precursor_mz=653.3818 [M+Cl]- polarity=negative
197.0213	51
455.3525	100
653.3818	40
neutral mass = 618.4132
formula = C36H58O8
fragments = 455.3525 C30H47O3-
groups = ester, alcohol, glycoside
smiles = CC1(C)CCC2(C(=O)OC3OC(CO)C(O)C(O)C3O)CCC3(C)C(=CCC4C5(C)CCC(O)C(C)(C)C5CCC43C)C2C1
reported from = Panax japonicus, Hemsleya macrosperma, Hemsleya graciliflora, Hemsleya chinensis, among others
instrument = Orbitrap ID-X
collision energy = merged NCE 20/30/60
